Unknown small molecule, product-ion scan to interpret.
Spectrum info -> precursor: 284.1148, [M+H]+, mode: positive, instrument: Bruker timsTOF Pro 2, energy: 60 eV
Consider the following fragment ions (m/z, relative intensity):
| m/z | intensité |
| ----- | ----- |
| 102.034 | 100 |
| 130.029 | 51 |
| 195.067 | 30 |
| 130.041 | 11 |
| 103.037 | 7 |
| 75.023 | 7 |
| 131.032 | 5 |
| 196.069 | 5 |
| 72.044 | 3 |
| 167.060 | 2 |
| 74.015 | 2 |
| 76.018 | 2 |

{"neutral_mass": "283.1069", "fragments": "195.067 C11H7N4+; 130.041 C7H4N3+; 130.029 C8H4NO+; 102.034 C7H4N+; 75.023 C6H3+", "formula": "C14H13N5O2", "name": "N-[1-(2-carbamoylethyl)-1H-pyrazol-3-yl]-4-cyanobenzamide", "smiles": "N#Cc1ccc(C(=O)Nc2ccn(CCC(N)=O)n2)cc1"}
